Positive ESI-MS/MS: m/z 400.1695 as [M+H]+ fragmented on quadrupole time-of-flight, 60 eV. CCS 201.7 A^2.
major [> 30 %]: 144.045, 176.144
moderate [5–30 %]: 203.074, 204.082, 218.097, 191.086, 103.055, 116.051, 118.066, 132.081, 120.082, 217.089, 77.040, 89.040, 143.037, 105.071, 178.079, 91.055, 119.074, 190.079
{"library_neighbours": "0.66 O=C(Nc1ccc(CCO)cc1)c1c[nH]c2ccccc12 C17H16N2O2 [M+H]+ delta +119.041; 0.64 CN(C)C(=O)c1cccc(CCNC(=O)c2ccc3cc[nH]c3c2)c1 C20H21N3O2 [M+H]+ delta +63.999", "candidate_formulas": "C21H25N3O3S (+1.4 ppm), C12H30N7O2PS2 (-4.5 ppm), C17H27ClN5O2P (+7.9 ppm), C9H22F5N9OS (+8.5 ppm); 107 CHNOPSFCl formulas within 10 ppm", "formula": "C21H25N3O3S", "fragments": "144.045 C9H6NO+, 116.051 C8H6N+, 103.055 C8H7+", "name": "N-{1-[4-(diethylsulfamoyl)phenyl]ethyl}-1H-indole-2-carboxamide", "smiles": "CCN(CC)S(=O)(=O)c1ccc(C(C)NC(=O)c2cc3ccccc3[nH]2)cc1"}
